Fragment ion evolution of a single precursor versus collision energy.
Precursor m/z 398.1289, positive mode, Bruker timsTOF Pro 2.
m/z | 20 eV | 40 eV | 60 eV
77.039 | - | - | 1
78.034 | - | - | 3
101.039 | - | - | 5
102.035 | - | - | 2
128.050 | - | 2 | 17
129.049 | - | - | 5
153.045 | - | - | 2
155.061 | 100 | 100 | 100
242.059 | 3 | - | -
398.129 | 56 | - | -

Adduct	[M+H]+
Fragments	155.061 C10H7N2+; 128.050 C9H6N+
Formula	C19H19N5O3S
Name	2-{[7-(ethanesulfonyl)-4-oxo-3H,4H,5H,6H,7H,8H-pyrido[3,4-d]pyrimidin-3-yl]methyl}indolizine-1-carbonitrile
Smiles	CCS(=O)(=O)N1CCc2c(ncn(Cc3cn4ccccc4c3C#N)c2=O)C1
